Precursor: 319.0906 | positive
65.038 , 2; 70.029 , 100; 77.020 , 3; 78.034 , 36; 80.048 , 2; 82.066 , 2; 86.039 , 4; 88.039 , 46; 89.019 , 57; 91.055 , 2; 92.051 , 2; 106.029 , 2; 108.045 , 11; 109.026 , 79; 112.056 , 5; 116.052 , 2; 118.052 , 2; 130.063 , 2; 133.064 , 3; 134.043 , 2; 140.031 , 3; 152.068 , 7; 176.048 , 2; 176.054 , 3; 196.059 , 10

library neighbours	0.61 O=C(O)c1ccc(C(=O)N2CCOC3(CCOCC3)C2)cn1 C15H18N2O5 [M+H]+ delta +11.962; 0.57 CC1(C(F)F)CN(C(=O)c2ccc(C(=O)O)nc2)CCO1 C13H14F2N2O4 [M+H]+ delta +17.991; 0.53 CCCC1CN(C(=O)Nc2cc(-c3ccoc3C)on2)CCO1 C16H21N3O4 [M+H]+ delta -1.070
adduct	[M+H]+
candidate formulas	C13H13F3N2O4 (+1.8 ppm), C8H20ClN4O5P (-8.4 ppm), C10H17F3N2O4S (-8.8 ppm), C19H11FN2O2 (+9.0 ppm), C8H20ClFN6S2 (-9.5 ppm); 73 CHNOPSFCl formulas within 10 ppm
formula	C13H13F3N2O4
precursor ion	C13H14F3N2O4+
fragments	196.059 C7H9F3NO2+; 152.068 C6H9F3N+; 109.026 C4H4F3+; 108.045 C6H6NO+; 89.019 C4H3F2+; 88.039 C3H6NO2+; 78.034 C5H4N+; 70.029 C3H4NO+
smiles	CC1C(C(F)(F)F)OCCN1C(=O)c1ccc(C(=O)O)nc1
instrument	Bruker timsTOF Pro 2
collision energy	60 eV
ccs	171.1
